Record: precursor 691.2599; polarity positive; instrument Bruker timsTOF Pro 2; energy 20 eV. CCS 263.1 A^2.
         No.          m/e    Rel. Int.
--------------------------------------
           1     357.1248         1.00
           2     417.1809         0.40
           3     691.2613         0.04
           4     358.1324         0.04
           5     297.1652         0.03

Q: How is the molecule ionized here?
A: [2M+Na]+
Q: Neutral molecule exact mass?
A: 334.1351
Q: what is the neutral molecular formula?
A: C17H22N2O3S
Q: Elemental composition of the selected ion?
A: C34H44N4NaO6S2+
